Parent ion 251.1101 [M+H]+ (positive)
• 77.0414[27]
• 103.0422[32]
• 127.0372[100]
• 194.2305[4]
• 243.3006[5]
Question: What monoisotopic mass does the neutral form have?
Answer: 250.1030
Question: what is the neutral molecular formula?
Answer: C12H12F2N4
Question: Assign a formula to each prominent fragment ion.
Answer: 127.0372 C7H5F2+
Question: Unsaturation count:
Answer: 8
Question: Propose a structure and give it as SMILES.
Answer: Fc1cccc(Cc2nnc3n2CCNC3)c1F
Question: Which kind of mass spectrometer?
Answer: Bruker timsTOF Pro 2
Question: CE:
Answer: 60 eV
Question: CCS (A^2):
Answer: 152.2
